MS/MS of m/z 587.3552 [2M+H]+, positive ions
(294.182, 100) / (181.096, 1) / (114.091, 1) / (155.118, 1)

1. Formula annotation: C15H23N3O3
2. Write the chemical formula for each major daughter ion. 294.182 C15H24N3O3+
3. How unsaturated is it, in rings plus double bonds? 6
4. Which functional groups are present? lactam, urea
5. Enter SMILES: C=CC1OCCC1NC(=O)NCC1CC(=O)N(C2CC2)C1
6. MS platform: Bruker timsTOF Pro 2
7. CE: 20 eV
8. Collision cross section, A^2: 229.5
